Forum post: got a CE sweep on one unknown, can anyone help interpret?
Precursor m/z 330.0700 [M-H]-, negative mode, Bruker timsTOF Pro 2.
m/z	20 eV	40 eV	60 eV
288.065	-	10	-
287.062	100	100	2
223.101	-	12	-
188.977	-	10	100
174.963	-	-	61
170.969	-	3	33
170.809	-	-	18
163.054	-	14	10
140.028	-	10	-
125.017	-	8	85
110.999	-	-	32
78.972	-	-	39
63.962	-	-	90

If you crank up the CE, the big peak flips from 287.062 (C12H16ClN2O2S-) to 188.977 (C7H6ClO2S-).
Formula	C13H18ClN3O3S
Smiles	Cc1cc(Cl)ccc1S(=O)(=O)NCC1CCN(C(N)=O)C1
